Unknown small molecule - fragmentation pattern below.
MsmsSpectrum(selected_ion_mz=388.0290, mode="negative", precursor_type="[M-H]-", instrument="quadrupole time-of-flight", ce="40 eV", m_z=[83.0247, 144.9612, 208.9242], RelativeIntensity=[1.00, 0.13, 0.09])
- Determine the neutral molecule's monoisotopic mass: 389.0368
- Which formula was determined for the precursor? C15H16Cl2N3O3S-
- Annotate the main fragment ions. 208.9242 C6H3Cl2O2S-; 144.9612 C6H3Cl2-; 83.0247 C3H3N2O-
- Label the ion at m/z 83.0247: C3H3N2O-
- Interpret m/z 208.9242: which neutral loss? C9H13N3O
- Composition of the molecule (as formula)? C15H17Cl2N3O3S
- Index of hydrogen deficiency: 8
- Which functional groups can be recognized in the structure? sulfonamide; benzene ring; aryl chloride
- In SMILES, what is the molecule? Cc1nc(C2(NS(=O)(=O)c3cc(Cl)cc(Cl)c3)CCCCC2)no1
